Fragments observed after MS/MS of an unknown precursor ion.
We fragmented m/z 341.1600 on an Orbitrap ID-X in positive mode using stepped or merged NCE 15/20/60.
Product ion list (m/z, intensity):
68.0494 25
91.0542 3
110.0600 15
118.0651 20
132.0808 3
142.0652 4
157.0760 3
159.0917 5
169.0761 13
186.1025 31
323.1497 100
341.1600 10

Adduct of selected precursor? [M+H]+. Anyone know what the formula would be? C18H20N4O3. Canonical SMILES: Cc1noc(C)c1CC(=O)NCC(O)c1ccc(-n2cccn2)cc1.
